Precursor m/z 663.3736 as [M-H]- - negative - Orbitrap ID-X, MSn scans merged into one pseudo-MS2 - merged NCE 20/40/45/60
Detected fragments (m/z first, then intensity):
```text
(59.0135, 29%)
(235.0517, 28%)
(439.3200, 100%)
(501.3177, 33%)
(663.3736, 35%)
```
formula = C36H56O11
fragments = 501.3177 C30H45O6-; 439.3200 C29H43O3-; 59.0135 C2H3O2-
diagnostic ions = 59.0135 = acetate or sugar cross-ring ion
class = Prenol lipids / Triterpenoids
np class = Terpenoids > Triterpenoids
smiles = CC1(C)CCC2(C(=O)OC3OC(CO)C(O)C(O)C3O)CCC3(C)C(=CCC4C5(C)CCC(O)C(C)(C(=O)O)C5CCC43C)C2C1O
name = Ilexhainanoside D
reported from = Ilex hainanensis
